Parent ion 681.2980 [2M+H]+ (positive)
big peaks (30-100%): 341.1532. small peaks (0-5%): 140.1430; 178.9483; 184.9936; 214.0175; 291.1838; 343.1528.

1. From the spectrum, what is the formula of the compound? C16H24N2O4S
2. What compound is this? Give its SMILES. CN(C)CC1CCC(NS(=O)(=O)c2ccc3c(c2)OCO3)CC1
3. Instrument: Bruker timsTOF Pro 2
4. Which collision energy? 40 eV
5. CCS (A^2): 261.7
